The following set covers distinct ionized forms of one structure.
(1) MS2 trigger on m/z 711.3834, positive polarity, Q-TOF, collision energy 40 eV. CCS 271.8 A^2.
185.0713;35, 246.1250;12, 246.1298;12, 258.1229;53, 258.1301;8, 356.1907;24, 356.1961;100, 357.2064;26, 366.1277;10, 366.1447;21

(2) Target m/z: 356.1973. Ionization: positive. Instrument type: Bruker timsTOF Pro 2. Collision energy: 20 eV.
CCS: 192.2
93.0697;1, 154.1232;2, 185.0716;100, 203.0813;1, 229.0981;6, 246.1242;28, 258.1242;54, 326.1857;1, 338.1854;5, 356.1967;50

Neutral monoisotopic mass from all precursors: 355.1881 from 711.3834 as [2M+H]+, 355.1900 from 356.1973 as [M+H]+.
1. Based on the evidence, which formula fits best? C20H25N3O3
2. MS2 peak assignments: from the [M+H]+ precursor, 338.1854 C20H24N3O2+; 258.1242 C14H16N3O2+; 246.1242 C13H16N3O2+; 229.0981 C13H13N2O2+; 185.0716 C11H9N2O+
3. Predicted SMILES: Cc1cc(C(=O)N2CCOC3(CCOCC3)CC2)ccc1-n1cccn1
